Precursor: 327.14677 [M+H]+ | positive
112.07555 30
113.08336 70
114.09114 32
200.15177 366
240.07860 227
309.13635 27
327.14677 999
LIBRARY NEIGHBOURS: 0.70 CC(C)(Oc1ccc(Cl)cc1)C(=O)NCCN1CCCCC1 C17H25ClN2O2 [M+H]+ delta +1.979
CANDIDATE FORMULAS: C14H25ClF2N2S (0.0 ppm), C16H23ClN2O3 (-0.7 ppm), C13H26O7S (-1.3 ppm); 20 CHNOPSFCl formulas within 5 ppm
FORMULA: C16H23ClN2O3
FRAGMENTS: 240.07860 C12H15ClNO2+; 200.15177 C10H20N2O2+; 113.08336 C6H11NO+
GROUPS: amide; tertiary amine; benzene ring; morpholine; aryl chloride
SMILES: CC(C)(Oc1ccc(Cl)cc1)C(=O)NCCN1CCOCC1
INSTRUMENT: Orbitrap ID-X
COLLISION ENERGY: 20% (normalized)
